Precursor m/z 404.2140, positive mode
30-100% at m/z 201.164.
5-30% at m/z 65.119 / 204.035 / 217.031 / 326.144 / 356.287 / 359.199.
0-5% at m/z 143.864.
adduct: [M+H]+
candidate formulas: C22H27F2N3O2 (-1.0 ppm), C17H33ClF3N3S (+7.8 ppm), C15H29F4N5OS (+9.5 ppm); 75 CHNOPSFCl formulas within 10 ppm
formula: C22H27F2N3O2
rdbe: 10
groups: amide; urea; benzene ring; aryl fluoride
smiles: CC(C)(C)C(NC(=O)NC(Cc1ccccc1F)Cc1ccccc1F)C(N)=O
name: (2S)-2-({[1,3-bis(2-fluorophenyl)propan-2-yl]carbamoyl}amino)-3,3-dimethylbutanamide
instrument: Bruker timsTOF Pro 2
collision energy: 20 eV
ccs: 270.6
